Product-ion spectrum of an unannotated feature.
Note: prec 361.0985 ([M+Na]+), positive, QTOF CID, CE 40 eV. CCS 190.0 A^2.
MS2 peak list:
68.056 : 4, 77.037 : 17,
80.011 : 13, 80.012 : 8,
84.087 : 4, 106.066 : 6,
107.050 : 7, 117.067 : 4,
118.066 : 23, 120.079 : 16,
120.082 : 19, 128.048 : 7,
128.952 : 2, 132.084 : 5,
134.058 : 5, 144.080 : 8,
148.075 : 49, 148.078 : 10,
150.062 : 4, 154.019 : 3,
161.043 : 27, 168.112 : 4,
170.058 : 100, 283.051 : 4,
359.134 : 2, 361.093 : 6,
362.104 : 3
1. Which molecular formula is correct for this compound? C19H18N2O2S
2. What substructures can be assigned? amide; benzene ring; thiazole
3. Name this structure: N-methyl-2-[4-(4-methylphenyl)-2-oxo-2,3-dihydro-1,3-thiazol-3-yl]-N-phenylacetamide
4. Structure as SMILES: Cc1ccc(-c2csc(=O)n2CC(=O)N(C)c2ccccc2)cc1
